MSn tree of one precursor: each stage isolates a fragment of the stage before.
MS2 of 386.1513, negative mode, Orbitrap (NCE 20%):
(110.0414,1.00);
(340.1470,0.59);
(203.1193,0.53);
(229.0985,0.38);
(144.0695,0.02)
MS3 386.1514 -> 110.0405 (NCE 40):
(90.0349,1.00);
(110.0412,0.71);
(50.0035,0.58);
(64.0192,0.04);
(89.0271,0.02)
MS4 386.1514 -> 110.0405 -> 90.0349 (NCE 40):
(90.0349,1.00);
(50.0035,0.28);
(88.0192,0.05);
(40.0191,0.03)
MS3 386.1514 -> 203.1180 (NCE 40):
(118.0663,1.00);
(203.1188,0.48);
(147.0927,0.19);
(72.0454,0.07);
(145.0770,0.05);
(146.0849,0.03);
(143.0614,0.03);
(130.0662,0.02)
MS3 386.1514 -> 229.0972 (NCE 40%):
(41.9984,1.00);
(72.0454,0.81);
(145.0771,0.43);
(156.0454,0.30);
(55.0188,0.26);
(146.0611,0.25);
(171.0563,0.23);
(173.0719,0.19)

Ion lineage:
C20H21FN3O4- -(C14H16N2O4)-> C6H5FN- -(FH)-> C6H4N-
C20H21FN3O4- -(C8H6FNO3)-> C12H15N2O-
C20H21FN3O4- -(C7H8FNO2)-> C13H13N2O2-
Determine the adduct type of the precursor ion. [M+HCOO]-. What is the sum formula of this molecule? C19H20FN3O2. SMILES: CCC(=O)N1CCc2ccc(NC(=O)Nc3ccccc3F)cc2C1.
